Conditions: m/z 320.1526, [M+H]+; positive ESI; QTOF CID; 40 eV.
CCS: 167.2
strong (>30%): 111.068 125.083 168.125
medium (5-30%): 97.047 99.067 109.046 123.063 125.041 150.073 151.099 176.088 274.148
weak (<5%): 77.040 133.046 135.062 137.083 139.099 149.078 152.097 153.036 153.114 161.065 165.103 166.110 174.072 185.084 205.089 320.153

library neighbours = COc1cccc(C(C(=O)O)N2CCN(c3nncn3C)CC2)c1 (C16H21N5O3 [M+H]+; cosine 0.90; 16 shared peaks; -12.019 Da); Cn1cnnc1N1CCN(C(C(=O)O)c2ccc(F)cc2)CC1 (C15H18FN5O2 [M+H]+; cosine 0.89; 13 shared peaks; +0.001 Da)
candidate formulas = C12H19F2N5O3 (-0.9 ppm), C15H18FN5O2 (+2.7 ppm), C11H23F2NO7 (+3.3 ppm), C18H17N5O (+6.3 ppm), C11H24ClF2N3O3 (-6.6 ppm); 35 CHNOPSFCl formulas within 10 ppm
formula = C15H18FN5O2
fragments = 274.148 C14H17FN5+; 176.088 C11H11FN+; 150.073 C9H9FN+; 125.041 C7H6FO+; 109.046 C7H6F+; 99.067 C3H7N4+; 97.047 C6H6F+
smiles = C1CN(c2nncn2C)CCN1C(C(=O)O)c1ccccc1F
